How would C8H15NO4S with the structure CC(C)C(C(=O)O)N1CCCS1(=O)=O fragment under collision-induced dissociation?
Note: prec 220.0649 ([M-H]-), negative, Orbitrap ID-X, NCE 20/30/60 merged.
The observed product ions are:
# S 30-100%
63.962 [O2S-]	220.064 [C8H14NO4S-]	176.074 [C7H14NO2S-]
# M 5-30%
120.012 [C3H6NO2S-]	64.970 [HO2S-]
# W 0-5%
91.981 [CH2NO2S-]
